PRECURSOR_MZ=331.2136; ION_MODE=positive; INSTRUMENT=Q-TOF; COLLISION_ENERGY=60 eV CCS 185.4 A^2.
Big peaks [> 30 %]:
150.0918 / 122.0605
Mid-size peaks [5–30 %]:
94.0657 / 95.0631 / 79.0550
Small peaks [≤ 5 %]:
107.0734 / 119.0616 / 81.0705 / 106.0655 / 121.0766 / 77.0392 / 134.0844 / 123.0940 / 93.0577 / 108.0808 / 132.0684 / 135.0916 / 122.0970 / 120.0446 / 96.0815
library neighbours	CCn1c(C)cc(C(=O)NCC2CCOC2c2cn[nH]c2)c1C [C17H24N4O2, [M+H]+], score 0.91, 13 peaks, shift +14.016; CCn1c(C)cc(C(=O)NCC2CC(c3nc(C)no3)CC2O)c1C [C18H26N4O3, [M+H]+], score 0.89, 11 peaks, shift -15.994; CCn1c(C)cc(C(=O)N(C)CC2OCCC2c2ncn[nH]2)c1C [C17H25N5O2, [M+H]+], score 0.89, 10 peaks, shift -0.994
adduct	[M+H]+
formula	C18H26N4O2
fragments	150.0918 C9H12NO+; 122.0605 C7H8NO+; 107.0734 C7H9N+; 94.0657 C6H8N+; 79.0550 C6H7+
smiles	CCn1c(C)cc(C(=O)NCC2CCOC2c2cnn(C)c2)c1C
